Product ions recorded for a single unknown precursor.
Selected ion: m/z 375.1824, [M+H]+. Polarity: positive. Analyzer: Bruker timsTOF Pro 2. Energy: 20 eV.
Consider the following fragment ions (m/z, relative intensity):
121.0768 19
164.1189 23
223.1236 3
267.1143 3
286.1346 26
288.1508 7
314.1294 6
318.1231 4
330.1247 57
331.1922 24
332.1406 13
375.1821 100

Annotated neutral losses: CO2 (carbon dioxide) to 331.1922, C2H7N (dimethylamine or ethylamine) to 330.1247. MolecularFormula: C22H22N4O2. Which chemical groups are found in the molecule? carboxylic acid, tertiary amine, benzene ring, pyridine, pyrazole. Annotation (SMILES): CCN1CC(=Cc2cnn3c2CCC3)c2nc3ccccc3c(C(=O)O)c2C1.
